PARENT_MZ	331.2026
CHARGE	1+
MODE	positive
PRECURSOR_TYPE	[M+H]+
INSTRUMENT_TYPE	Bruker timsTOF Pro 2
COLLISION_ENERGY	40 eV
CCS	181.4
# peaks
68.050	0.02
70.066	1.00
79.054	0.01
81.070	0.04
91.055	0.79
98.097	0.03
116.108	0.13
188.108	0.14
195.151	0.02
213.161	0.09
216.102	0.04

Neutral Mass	330.1943
Precursor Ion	C19H27N2O3+
Fragments	213.161 C11H21N2O2+; 188.108 C12H14NO+; 116.108 C6H14NO+; 91.055 C7H7+; 70.066 C4H8N+
Diagnostic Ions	91.055 = benzyl/tropylium, 70.066 = pyrrolinium (proline/pyrrolidine immonium)
Formula	C19H26N2O3
Rdbe	8
Groups	amide, alcohol, benzene ring, pyrrolidine
Smiles	O=C(NCC1(CO)CCC1)C1CCCN1C(=O)Cc1ccccc1
